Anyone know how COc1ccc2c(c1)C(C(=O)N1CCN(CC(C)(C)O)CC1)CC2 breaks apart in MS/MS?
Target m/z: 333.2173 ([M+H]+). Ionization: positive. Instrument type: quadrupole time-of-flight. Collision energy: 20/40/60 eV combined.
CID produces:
• {91.055, 0.21} [C7H7+]
• {107.050, 0.05} [C7H7O+]
• {115.055, 0.09} [C9H7+]
• {117.071, 0.07} [C9H9+]
• {119.087, 0.03} [C9H11+]
• {132.058, 0.07} [C9H8O+]
• {141.140, 0.24} [C8H17N2+]
• {147.082, 0.91} [C10H11O+]
• {159.150, 0.13} [C8H19N2O+]
• {244.134, 0.04} [C15H18NO2+]
• {315.207, 0.43} [C19H27N2O2+]
• {333.218, 1.00} [C19H29N2O3+]
CCS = 181.1
